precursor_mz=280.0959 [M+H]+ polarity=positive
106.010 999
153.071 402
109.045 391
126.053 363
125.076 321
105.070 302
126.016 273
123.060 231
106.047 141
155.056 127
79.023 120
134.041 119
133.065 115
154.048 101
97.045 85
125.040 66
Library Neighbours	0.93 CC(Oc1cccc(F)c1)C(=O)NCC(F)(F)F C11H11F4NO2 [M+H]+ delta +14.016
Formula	C12H13F4NO2
Fragments	153.071 C9H10FO+; 126.053 C4H7F3N+; 126.016 C3H3F3NO+; 125.076 C8H10F+; 123.060 C8H8F+; 109.045 C7H6F+; 106.010 C3H2F2NO+; 105.070 C8H9+
Diagnostic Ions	109.045 = fluorobenzyl
Rdbe	5
Groups	amide; benzene ring; trifluoromethyl; aryl fluoride
Smiles	Cc1ccc(F)c(OC(C)C(=O)NCC(F)(F)F)c1
Instrument	Bruker timsTOF Pro 2
Collision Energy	40 eV
Ccs	157.1
